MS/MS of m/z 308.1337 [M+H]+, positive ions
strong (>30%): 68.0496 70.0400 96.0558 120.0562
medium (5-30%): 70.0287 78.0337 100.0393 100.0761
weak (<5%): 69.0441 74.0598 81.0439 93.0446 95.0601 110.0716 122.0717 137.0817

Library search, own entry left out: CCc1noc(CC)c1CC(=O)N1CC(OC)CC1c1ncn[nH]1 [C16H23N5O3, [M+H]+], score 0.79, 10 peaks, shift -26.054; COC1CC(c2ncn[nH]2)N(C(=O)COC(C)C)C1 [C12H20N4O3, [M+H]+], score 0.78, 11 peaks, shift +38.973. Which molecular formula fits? C11H16F3N5O2. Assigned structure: COC1CC(c2ncn[nH]2)N(C(=O)NC(C)C(F)(F)F)C1. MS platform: Bruker timsTOF Pro 2. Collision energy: 60 eV. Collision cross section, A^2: 164.7.
